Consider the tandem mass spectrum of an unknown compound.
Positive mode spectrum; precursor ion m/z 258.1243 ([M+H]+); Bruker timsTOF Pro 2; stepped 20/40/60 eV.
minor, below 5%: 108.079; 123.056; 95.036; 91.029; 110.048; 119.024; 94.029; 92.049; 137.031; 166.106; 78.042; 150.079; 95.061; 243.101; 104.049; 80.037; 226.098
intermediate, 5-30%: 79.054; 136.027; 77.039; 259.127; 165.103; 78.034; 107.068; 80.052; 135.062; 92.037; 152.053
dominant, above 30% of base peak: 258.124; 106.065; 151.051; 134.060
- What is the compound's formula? C14H15N3O2
- Identify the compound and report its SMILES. C1CC1n1cccc1C(=O)Nc1cccnc1OC
